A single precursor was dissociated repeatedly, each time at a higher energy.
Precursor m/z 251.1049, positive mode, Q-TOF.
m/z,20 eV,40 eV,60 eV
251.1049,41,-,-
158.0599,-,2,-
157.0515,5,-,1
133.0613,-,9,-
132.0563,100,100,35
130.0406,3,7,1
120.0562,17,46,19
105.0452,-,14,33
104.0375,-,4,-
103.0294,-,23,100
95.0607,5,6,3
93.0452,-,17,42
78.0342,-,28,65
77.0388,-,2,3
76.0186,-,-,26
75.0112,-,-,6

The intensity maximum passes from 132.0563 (C7H6N3+) at low energy to 103.0294 (C6H3N2+) at high energy.
ADDUCT: [M+H]+
FORMULA: C13H10N6
SMILES: N#Cc1cccnc1NCc1nnc2ccccn12
NAME: 2-[({[1,2,4]triazolo[4,3-a]pyridin-3-yl}methyl)amino]pyridine-3-carbonitrile
